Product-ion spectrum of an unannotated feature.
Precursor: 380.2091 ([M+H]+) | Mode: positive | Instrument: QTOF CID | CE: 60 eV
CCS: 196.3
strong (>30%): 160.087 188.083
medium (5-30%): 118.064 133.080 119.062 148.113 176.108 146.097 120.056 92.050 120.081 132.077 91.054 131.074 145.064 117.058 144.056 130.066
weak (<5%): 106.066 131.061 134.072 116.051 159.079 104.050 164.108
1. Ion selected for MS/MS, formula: C21H26N5O2+
2. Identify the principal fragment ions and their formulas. 188.083 C10H10N3O+, 176.108 C11H14NO+, 160.087 C9H10N3+, 148.113 C10H14N+, 146.097 C10H12N+, 119.062 C7H7N2+, 118.064 C8H8N+, 92.050 C6H6N+
3. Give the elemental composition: C21H25N5O2
4. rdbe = 12
5. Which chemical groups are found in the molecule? amide; aniline nitrogen; benzene ring; pyridine; morpholine; pyrazole
6. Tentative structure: Cc1nc2c(cc1C(=O)NCc1ccccc1N1CCOCC1)c(C)nn2C
